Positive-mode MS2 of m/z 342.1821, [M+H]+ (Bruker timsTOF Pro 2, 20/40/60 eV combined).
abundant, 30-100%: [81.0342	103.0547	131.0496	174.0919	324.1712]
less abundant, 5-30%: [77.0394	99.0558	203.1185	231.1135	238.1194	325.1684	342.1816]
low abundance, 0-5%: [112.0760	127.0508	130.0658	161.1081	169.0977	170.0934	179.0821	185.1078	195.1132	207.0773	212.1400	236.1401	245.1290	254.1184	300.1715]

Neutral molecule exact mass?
341.1739
Annotated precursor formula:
C19H24N3O3+
Which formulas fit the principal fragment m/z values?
324.1712 C19H22N3O2+, 238.1194 C11H16N3O3+, 231.1135 C13H15N2O2+, 203.1185 C12H15N2O+, 174.0919 C11H12NO+, 131.0496 C9H7O+, 103.0547 C8H7+, 81.0342 C5H5O+
Deduce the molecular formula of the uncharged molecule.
C19H23N3O3
Translate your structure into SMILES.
CN(Cc1ccco1)C(=O)CN1CCNC(=O)CC1c1ccccc1
